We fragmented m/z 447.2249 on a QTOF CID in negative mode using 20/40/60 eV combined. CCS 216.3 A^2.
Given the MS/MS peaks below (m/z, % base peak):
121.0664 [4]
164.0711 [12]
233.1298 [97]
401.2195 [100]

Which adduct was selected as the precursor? [M+HCOO]-
What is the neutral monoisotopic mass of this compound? 402.2267
Candidate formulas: C21H30N4O4 (0.0 ppm), C24H29F3N2 (-3.9 ppm), C16H28F2N8O2 (-9.0 ppm); 69 CHNOPSFCl formulas within 10 ppm
Which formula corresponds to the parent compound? C21H30N4O4
Main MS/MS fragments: 401.2195 C21H29N4O4-; 233.1298 C13H17N2O2-; 164.0711 C9H10NO2-; 121.0664 C8H9O-
Name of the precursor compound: 4-(3-methoxy-4-methylbenzoyl)-N-(5-oxo-1-propylpyrrolidin-3-yl)piperazine-1-carboxamide
Which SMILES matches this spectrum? c1cc(C(=O)N2CCN(C(=O)NC3CC(=O)N(CCC)C3)CC2)cc(OC)c1C
